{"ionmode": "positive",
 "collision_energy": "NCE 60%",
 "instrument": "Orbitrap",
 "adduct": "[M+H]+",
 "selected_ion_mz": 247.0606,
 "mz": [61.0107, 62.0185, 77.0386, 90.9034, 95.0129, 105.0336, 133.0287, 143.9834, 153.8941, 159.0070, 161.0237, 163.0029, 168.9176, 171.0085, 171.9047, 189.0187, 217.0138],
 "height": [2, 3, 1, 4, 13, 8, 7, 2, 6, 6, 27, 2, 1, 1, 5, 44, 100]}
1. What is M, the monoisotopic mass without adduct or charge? 246.0528
2. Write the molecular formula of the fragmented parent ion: C13H11O5+
3. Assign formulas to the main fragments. 217.0138 C11H5O5+, 189.0187 C10H5O4+
4. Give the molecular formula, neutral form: C13H10O5
5. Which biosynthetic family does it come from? Shikimates and Phenylpropanoids > Coumarins > Furocoumarins
6. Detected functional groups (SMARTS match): methoxy, benzene ring, furan
7. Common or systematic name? Isopimpinellin
8. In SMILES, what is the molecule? COc1c2ccoc2c(OC)c2oc(=O)ccc12
9. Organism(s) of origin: Apium graveolens, Toddalia asiatica and 78 more
